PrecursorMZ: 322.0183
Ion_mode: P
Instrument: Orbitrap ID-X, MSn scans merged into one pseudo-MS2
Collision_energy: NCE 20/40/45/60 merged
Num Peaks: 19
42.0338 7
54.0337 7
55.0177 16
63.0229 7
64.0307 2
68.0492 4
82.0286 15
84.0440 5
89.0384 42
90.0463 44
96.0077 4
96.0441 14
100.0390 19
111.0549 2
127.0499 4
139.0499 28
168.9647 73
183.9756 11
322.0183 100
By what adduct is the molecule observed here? [M+H]+. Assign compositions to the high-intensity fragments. 183.9756 C7H7BrN+, 168.9647 C7H6Br+, 139.0499 C6H7N2O2+, 90.0463 C7H6+, 89.0384 C7H5+, 42.0338 C2H4N+. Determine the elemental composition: C13H12BrN3O2. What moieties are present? amide; methoxy; benzene ring; pyrimidine; aryl bromide. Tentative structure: COc1ncc(C(=O)NCc2cccc(Br)c2)cn1. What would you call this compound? N-[(3-BROMOPHENYL)METHYL]-2-METHOXYPYRIMIDINE-5-CARBOXAMIDE.
